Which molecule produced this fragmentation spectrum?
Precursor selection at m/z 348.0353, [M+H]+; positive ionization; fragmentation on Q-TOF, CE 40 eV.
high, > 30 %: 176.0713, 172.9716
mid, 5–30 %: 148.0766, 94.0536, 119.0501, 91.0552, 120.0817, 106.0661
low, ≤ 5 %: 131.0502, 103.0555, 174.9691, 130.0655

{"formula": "C15H14BrN3O2", "groups": "lactam; benzene ring; pyridine; aryl bromide", "smiles": "CC(Nc1cncc(Br)c1)c1ccc2c(c1)NC(=O)CO2", "name": "6-{1-[(5-bromopyridin-3-yl)amino]ethyl}-3,4-dihydro-2H-1,4-benzoxazin-3-one"}
